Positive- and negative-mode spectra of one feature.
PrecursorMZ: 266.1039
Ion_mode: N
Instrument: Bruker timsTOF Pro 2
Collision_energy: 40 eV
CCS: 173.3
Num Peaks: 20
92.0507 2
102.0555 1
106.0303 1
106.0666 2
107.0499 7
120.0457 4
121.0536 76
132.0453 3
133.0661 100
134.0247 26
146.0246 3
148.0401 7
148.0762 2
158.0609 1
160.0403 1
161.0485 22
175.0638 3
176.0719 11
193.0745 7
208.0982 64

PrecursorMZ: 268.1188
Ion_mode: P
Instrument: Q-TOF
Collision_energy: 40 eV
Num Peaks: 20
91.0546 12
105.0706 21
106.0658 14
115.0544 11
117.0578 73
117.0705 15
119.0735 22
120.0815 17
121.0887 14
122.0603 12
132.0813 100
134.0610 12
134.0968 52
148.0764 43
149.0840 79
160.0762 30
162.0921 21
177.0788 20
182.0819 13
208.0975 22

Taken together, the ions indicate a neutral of 267.1112 from 266.1039 as [M-H]-; 267.1115 from 268.1188 as [M+H]+.
formula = C13H17NO5
fragments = from the [M+H]+ precursor, 149.0840 C9H11NO+, 148.0764 C9H10NO+, 134.0968 C9H12N+, 132.0813 C9H10N+, 117.0578 C8H7N+
smiles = COC(C)C(=O)Nc1ccc(OCC(=O)O)cc1C
